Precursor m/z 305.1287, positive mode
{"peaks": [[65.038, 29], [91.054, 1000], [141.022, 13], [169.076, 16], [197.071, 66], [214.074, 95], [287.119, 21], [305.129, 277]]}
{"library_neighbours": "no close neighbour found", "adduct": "[M+H]+", "neutral_mass": "304.1212", "formula": "C19H16N2O2", "fragments": "214.074 C12H10N2O2+, 197.071 C12H9N2O+, 91.054 C7H7+", "diagnostic_ions": "91.054 = benzyl/tropylium", "class": "Organoheterocyclic compounds > Benzopyrazoles > Indazoles", "smiles": "n1(Cc2ccccc2)nc(-c2ccc(CO)o2)c2ccccc21", "name": "yc-1", "instrument": "Orbitrap ID-X", "collision_energy": "NCE 20/30/60 merged"}
